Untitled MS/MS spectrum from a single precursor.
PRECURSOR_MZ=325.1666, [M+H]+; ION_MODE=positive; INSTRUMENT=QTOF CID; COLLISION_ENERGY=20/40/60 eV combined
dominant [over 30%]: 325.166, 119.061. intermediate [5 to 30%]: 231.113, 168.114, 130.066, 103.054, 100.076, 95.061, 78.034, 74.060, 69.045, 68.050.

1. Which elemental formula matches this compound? C18H20N4O2
2. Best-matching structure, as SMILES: COC1CC(c2ncc[nH]2)N(C(=O)CCc2ccc(C#N)cc2)C1
3. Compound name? 4-{3-[(2S,4R)-2-(1H-imidazol-2-yl)-4-methoxypyrrolidin-1-yl]-3-oxopropyl}benzonitrile
